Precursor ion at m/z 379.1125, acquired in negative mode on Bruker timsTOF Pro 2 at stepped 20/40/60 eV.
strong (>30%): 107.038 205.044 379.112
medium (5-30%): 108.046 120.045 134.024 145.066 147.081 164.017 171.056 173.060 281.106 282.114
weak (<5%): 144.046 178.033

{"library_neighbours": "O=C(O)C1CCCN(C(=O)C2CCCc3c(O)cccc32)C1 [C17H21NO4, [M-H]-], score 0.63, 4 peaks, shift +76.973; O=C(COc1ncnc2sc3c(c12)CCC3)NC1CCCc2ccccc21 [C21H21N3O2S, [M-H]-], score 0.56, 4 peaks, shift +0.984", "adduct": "[M-H]-", "formula": "C21H20N2O3S", "precursor_ion": "C21H19N2O3S-", "fragments": "205.044 C10H9N2OS-; 173.060 C11H9O2-; 107.038 C6H5NO-", "groups": "amide, benzene ring, thiazole", "smiles": "O=C(CC1CCOc2ccccc21)Nc1cccc(OCc2cscn2)c1"}
